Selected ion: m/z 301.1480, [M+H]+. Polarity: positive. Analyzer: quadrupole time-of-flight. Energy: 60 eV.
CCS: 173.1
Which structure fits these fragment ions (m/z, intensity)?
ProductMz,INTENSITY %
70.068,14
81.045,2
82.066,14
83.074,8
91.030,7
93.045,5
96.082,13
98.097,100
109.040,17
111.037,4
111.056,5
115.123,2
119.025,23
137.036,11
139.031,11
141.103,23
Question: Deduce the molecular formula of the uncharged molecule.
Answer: C13H18F2N4O2
Question: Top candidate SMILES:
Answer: CN1CCC(NC(=O)Nc2ccc(OC(F)F)nc2)CC1
Question: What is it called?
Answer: 1-[6-(difluoromethoxy)pyridin-3-yl]-3-(1-methylpiperidin-4-yl)urea
